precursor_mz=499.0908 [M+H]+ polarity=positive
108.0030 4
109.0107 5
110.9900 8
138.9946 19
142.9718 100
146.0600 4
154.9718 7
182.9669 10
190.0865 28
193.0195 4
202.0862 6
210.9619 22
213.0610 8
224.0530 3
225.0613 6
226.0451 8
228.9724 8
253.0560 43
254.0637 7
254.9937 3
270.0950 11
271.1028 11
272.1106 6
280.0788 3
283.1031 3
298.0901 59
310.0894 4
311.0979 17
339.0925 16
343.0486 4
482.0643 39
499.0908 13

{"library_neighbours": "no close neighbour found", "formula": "C25H23ClN2O3S2", "smiles": "O=C1CC(c2ccc(N3CCOCC3)cc2)(c2ccsc2)NC(=O)C1Sc1ccccc1Cl", "instrument": "Orbitrap ID-X", "collision_energy": "merged NCE 20/30/60"}
